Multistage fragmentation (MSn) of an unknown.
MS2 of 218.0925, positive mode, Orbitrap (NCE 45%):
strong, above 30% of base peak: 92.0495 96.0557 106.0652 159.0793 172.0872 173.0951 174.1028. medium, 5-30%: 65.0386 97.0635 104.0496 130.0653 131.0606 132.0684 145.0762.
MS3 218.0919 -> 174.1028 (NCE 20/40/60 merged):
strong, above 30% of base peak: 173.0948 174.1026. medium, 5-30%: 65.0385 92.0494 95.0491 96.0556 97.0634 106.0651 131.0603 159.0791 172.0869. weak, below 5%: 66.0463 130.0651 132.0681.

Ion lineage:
C11H12N3O2+ -(CO2)-> C10H12N3+
Question: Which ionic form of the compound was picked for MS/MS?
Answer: [M+H]+
Question: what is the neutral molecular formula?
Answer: C11H11N3O2
Question: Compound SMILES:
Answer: Cn1ccc(Nc2ccc(C(=O)O)cc2)n1
Question: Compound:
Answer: 4-[(1-methyl-1H-pyrazol-3-yl)amino]benzoic acid
